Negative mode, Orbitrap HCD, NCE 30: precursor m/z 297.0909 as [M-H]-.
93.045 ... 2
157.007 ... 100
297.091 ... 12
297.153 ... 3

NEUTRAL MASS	298.0987
CANDIDATE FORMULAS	C13H18N2O4S (-1.9 ppm), C14H19FN2S2 (+2.7 ppm), C13H21ClF2OS (+4.0 ppm); 21 CHNOPSFCl formulas within 5 ppm
FORMULA	C13H18N2O4S
FRAGMENTS	157.007 C5H5N2O2S-
RDBE	6
SMILES	O=C(O)C1CCC(CNS(=O)(=O)c2cccnc2)CC1
